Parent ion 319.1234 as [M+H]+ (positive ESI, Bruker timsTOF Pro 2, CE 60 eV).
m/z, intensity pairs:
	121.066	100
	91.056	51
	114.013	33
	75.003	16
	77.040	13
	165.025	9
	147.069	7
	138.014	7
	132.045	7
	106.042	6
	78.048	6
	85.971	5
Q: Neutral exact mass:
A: 318.1150
Q: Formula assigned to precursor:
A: C15H19N4O2S+
Q: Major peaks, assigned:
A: 121.066 C8H9O+; 114.013 C3H4N3S+; 91.056 C7H7+; 78.048 C6H6+; 77.040 C6H5+
Q: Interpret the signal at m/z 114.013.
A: C3H4N3S+
Q: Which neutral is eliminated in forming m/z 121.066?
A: C7H10N4OS
Q: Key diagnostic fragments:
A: 91.056 = benzyl/tropylium, 77.040 = phenyl
Q: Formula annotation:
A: C15H18N4O2S
Q: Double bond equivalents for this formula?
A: 9
Q: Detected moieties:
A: methoxy; urea; benzene ring
Q: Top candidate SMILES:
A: COc1cccc(Cc2nnc(NC(=O)NCC3CC3)s2)c1
Q: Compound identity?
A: 3-(cyclopropylmethyl)-1-{5-[(3-methoxyphenyl)methyl]-1,3,4-thiadiazol-2-yl}urea
